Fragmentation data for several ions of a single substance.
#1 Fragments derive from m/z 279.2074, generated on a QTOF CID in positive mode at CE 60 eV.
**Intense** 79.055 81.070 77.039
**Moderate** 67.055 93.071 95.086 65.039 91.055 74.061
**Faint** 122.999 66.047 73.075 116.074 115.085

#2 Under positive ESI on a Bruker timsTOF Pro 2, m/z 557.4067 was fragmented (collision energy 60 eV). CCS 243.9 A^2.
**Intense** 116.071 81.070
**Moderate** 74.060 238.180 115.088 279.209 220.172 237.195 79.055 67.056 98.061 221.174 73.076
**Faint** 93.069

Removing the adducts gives 278.2001 from 279.2074 as [M+H]+; 278.1997 from 557.4067 as [2M+H]+.
FORMULA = C16H26N2O2
FRAGMENTS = from the [M+H]+ precursor, 95.086 C7H11+; 93.071 C7H9+; 81.070 C6H9+; 79.055 C6H7+; 67.055 C5H7+
SMILES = CC(=O)N1CC(NC(=O)CC(C2CCC2)C2CCC2)C1
NAME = N-(1-acetylazetidin-3-yl)-3,3-dicyclobutylpropanamide
